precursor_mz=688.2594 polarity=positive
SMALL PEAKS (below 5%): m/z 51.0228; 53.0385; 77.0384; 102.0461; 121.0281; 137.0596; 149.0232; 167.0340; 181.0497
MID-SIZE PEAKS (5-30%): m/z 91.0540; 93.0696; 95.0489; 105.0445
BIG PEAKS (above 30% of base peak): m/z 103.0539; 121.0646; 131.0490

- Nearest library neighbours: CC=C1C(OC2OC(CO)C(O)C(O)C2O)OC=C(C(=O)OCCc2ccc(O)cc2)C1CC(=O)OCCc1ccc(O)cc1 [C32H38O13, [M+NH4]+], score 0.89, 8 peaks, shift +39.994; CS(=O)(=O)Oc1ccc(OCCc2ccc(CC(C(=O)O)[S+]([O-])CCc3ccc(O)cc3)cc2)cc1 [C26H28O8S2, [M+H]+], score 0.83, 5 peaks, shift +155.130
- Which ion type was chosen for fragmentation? [M+NH4]+
- Predicted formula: C34H38O14
- Product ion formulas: 181.0497 C9H9O4+; 131.0490 C9H7O+; 121.0646 C8H9O+; 103.0539 C8H7+; 95.0489 C6H7O+; 93.0696 C7H9+; 91.0540 C7H7+; 77.0384 C6H5+
- Class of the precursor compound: Lipids and lipid-like molecules > Prenol lipids > Terpene glycosides
- Structure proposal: COC(=O)C1=COC(OC2OC(CO)C(O)C(O)C2O)C(=CCOC(=O)C=Cc2ccccc2)C1CC(=O)OCCc1ccc(O)cc1
- Instrument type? Orbitrap ID-X
- CE: NCE 60%
